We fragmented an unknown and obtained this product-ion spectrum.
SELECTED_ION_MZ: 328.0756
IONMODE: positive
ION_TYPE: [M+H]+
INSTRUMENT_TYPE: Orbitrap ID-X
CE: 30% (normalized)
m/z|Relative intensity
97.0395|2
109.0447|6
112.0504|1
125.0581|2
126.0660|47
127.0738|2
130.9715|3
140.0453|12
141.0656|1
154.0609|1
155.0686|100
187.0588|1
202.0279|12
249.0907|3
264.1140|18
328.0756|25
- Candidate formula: C13H14FN3O4S
- Compound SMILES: COc1ncc(NS(=O)(=O)Cc2ccccc2F)c(OC)n1
